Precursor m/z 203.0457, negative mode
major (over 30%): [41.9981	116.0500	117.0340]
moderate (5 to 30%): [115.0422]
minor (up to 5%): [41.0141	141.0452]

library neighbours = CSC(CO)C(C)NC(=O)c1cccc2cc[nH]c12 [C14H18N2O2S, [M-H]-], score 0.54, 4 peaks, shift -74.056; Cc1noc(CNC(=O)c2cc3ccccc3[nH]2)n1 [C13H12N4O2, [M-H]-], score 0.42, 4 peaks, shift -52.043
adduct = [M-H]-
formula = C10H8N2O3
fragments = 117.0340 C8H5O-; 116.0500 C8H6N-; 115.0422 C8H5N-; 41.9981 CNO-; 41.0141 CHN2-
diagnostic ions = 41.9981 = cyanate
name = 5-oxo-4-phenyl-4,5-dihydro-1H-pyrazole-3-carboxylic acid
smiles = O=C(O)C1=NNC(=O)C1c1ccccc1
instrument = Orbitrap ID-X
collision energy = NCE 60
